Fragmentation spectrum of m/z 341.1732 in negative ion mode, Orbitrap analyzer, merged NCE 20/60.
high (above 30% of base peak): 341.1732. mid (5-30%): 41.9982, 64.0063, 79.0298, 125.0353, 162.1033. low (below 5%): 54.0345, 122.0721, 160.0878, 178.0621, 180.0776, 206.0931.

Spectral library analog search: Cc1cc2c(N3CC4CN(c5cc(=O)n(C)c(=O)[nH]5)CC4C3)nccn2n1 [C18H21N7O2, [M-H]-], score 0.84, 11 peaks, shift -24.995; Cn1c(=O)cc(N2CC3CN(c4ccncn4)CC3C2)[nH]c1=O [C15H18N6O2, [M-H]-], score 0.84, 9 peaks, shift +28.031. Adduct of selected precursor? [M-H]-. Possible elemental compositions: C17H22N6O2 (+0.2 ppm), C17H30N2OS2 (+1.5 ppm), C15H32FO3PS (+3.2 ppm); 22 CHNOPSFCl formulas within 5 ppm. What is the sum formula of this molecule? C17H22N6O2. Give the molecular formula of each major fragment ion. 162.1033 C9H12N3-, 125.0353 C5H5N2O2-, 79.0298 C4H3N2-. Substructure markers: 41.9982 = cyanate. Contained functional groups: pyrrolidine; pyrimidine. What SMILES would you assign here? Cc1ncnc(N2CC3CN(c4cc(=O)n(C)c(=O)[nH]4)CC3C2)c1C.
